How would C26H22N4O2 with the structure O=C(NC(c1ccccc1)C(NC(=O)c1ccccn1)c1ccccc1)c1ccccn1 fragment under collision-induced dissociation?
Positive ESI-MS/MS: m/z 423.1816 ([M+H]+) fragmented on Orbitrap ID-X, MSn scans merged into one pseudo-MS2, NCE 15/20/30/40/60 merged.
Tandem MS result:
  78.0337 = 16
  79.0415 = 30
  96.0443 = 35
  124.0392 = 9
  126.0463 = 10
  151.0541 = 13
  152.0619 = 100
  163.0541 = 36
  165.0698 = 27
  167.0855 = 32
  178.0777 = 34
  179.0855 = 16
  180.0807 = 12
  210.0788 = 21
  283.1231 = 53
  301.1335 = 15
